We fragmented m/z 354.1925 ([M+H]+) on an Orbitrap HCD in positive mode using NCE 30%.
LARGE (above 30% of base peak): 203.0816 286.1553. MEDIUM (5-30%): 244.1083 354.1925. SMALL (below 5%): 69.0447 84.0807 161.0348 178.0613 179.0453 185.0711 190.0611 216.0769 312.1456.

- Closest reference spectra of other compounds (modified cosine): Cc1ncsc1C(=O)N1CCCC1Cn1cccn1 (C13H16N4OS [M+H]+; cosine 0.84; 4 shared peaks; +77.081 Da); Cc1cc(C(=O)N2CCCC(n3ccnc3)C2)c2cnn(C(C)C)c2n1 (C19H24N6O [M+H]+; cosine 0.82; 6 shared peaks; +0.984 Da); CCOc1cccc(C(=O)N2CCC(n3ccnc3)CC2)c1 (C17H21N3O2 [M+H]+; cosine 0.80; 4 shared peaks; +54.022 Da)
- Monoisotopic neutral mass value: 353.1852
- Possible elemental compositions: C19H23N5O2 (+0.1 ppm), C11H27N7O4S (+2.0 ppm), C17H28N3O3P (-4.5 ppm); 17 CHNOPSFCl formulas within 5 ppm
- MolecularFormula: C19H23N5O2
- Annotated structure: Cc1cc(C(=O)N2CCCC(n3ccnc3)C2)c2c(C(C)C)noc2n1
